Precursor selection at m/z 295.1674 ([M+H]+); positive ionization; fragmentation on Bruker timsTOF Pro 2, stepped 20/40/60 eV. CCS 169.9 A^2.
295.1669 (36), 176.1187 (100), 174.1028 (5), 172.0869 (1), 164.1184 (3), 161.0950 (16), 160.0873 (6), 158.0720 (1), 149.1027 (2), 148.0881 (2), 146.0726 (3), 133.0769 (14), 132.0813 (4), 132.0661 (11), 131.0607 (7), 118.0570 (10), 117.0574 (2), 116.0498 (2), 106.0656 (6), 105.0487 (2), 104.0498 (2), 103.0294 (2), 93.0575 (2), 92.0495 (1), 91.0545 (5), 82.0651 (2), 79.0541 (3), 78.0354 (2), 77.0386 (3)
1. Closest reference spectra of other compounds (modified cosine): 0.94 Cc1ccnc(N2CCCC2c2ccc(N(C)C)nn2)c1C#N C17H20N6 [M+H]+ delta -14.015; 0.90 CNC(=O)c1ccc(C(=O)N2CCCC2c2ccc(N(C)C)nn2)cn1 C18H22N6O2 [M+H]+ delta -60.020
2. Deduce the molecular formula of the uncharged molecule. C16H18N6
3. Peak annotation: 176.1187 C10H14N3+; 161.0950 C9H11N3+; 160.0873 C9H10N3+; 133.0769 C8H9N2+; 131.0607 C8H7N2+
4. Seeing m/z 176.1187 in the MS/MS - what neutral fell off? C6H5N3
5. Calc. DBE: 11
6. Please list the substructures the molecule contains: nitrile, pyridine, pyrrolidine
7. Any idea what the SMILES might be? CN(C)c1ccc(C2CCCN2c2ncccc2C#N)nn1
